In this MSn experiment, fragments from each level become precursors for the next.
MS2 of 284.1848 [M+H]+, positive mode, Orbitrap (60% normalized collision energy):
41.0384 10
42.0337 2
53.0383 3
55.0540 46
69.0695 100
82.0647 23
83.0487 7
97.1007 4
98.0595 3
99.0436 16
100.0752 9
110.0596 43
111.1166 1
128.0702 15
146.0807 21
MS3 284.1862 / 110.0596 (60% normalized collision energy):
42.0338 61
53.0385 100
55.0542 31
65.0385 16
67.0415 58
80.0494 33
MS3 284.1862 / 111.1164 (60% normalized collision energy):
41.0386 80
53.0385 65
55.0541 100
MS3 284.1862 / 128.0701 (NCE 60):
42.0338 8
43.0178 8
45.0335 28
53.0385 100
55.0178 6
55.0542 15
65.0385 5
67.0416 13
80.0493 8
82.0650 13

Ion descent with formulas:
C15H26NO4+, minus C9H18O3 gives C6H8NO+
C15H26NO4+, minus C7H11NO4 gives C8H15+
C15H26NO4+, minus C9H16O2 gives C6H10NO2+
FORMULA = C15H25NO4
NAME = 1-(2-cycloheptylacetyl)-4-hydroxypiperidine-4-carboxylic acid
SMILES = O=C(CC1CCCCCC1)N1CCC(O)(C(=O)O)CC1
